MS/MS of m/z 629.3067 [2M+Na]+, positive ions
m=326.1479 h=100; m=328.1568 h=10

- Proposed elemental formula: C16H21N3O3
- Product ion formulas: 326.1479 C16H21N3NaO3+
- Which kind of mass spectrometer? Bruker timsTOF Pro 2
- Which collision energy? 40 eV
- Collision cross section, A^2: 240.8
